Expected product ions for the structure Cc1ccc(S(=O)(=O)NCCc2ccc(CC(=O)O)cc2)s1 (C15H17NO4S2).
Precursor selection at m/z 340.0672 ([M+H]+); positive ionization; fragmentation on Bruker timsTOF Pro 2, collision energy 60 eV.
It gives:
High (>30%): m/z 115.0549 117.0706
Mid (5-30%): m/z 85.0112 91.0557 105.0698 113.0063 116.0623 160.9723
CCS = 190.4
